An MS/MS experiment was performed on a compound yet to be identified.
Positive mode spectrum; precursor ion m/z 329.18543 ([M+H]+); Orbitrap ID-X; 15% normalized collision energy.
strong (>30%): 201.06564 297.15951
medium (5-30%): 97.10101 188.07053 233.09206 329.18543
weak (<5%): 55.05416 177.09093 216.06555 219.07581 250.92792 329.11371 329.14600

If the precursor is [M+H]+, then M = 329.18543 - 1.0073 = 328.1782 Da.
Filtering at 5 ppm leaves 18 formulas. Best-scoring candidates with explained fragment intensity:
C16H28ClF3O +0.2 ppm, 82%
C9H22F2N8O3 -0.4 ppm, 99%
C19H24N2O3 -1.6 ppm, 99%
C10H26FN6O3P -2.0 ppm, 98%
C11H26ClFN6O2 -2.5 ppm, 60%
Parsimony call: C19H24N2O3 (-1.6 ppm, RDBE 9) beats C9H22F2N8O3, which covers the fragments equally but needs more heteroatom kinds.
Peak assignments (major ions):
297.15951 C18H21N2O2+, loss of methanol (CH4O)
233.09206 C12H13N2O3+, loss of C7H12
201.06564 C11H9N2O2+, loss of C8H16O
188.07053 C11H10NO2+, loss of C8H15NO
97.10101 C7H13+, loss of C12H12N2O3
Bond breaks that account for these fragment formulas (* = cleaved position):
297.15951 *C(=O)c1cn(CC(=O)NC2CCCCCC2)c2ccccc12
233.09206 *NC(=O)Cn1cc(C(=O)OC)c2ccccc21
201.06564 *NC(=O)Cn1cc(C(*)=O)c2ccccc21
188.07053 *Cn1cc(C(=O)OC)c2ccccc21
Everything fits c1c(C(=O)OC)c2ccccc2n1CC(=O)NC1CCCCCC1, a C19H24N2O3 molecule.
